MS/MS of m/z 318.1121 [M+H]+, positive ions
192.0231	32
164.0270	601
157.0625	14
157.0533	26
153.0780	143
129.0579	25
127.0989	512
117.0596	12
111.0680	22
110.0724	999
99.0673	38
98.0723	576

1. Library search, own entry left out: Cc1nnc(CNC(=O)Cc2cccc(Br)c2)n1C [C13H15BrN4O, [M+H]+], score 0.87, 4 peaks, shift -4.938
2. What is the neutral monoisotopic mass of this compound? 317.1043
3. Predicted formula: C15H16ClN5O
4. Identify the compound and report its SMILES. Cc1nnc(CNC(=O)Cc2c[nH]c3cc(Cl)ccc23)n1C
5. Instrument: Bruker timsTOF Pro 2
6. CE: 40 eV
7. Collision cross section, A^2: 231.6
